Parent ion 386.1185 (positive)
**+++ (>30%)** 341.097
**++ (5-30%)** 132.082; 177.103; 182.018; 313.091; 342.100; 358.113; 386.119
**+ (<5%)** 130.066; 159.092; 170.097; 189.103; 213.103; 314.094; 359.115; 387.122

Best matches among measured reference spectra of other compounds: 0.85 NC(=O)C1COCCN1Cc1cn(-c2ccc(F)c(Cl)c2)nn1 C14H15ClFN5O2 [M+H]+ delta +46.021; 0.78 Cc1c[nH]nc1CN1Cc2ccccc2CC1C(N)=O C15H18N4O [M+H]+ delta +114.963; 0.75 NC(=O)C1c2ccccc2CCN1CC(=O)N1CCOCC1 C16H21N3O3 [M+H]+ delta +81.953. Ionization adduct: [M+H]+. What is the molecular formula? C19H17ClFN5O. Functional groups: amide, tertiary amine, benzene ring, aryl fluoride, aryl chloride. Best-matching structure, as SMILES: NC(=O)C1Cc2ccccc2CN1Cc1cn(-c2ccc(F)c(Cl)c2)nn1. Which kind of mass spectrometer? Bruker timsTOF Pro 2. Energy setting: 20 eV. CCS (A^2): 193.3.
